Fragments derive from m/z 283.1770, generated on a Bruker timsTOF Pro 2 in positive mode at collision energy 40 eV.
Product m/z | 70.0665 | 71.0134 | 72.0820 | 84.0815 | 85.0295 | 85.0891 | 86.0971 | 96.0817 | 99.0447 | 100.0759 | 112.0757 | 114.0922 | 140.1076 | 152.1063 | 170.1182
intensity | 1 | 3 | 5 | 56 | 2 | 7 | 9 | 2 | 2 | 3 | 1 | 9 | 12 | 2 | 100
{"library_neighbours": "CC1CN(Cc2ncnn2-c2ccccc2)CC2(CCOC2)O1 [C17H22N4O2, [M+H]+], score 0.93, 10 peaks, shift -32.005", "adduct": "[M+H]+", "neutral_mass": "282.1692", "candidate_formulas": "C13H22N4O3 (+1.9 ppm), C10H23FN4O4 (-2.2 ppm), C12H27ClN2O3 (-4.6 ppm); 10 CHNOPSFCl formulas within 10 ppm", "formula": "C13H22N4O3", "fragments": "170.1182 C9H16NO2+; 140.1076 C8H14NO+; 114.0922 C6H12NO+; 86.0971 C5H12N+; 85.0891 C5H11N+; 84.0815 C5H10N+; 72.0820 C4H10N+; 71.0134 C3H3O2+", "diagnostic_ions": "100.0759 = methylene-morpholinium", "smiles": "CC1CN(Cc2nc(N(C)C)no2)CC2(CCOC2)O1", "name": "N,N-dimethyl-5-({7-methyl-2,6-dioxa-9-azaspiro[4.5]decan-9-yl}methyl)-1,2,4-oxadiazol-3-amine"}
